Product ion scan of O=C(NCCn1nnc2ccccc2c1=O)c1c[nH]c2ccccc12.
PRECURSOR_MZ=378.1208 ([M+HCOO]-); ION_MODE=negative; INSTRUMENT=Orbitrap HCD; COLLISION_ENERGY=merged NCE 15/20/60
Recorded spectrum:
strong (>30%): 332.1148 146.0352
medium (5-30%): 185.0712 155.0607 141.0452 118.0292 90.0343
weak (<5%): 116.0501 41.9980
